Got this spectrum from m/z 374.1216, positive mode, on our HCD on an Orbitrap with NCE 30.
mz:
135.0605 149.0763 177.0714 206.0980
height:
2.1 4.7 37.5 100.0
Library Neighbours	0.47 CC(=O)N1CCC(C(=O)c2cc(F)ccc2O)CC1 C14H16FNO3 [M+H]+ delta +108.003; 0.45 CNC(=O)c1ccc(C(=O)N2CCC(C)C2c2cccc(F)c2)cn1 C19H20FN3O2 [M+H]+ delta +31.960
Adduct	[M+H]+
Candidate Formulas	C15H27Cl2FNO2P (+0.7 ppm), C21H13F2N5 (+1.1 ppm), C20H20FNO3S (-1.3 ppm), C14H26Cl2FN3OS (-3.9 ppm); 53 CHNOPSFCl formulas within 5 ppm
Formula	C20H20FNO3S
Name	Prasugrel
Smiles	CC(=O)Oc1cc2c(s1)CCN(C(C(=O)C1CC1)c1ccccc1F)C2
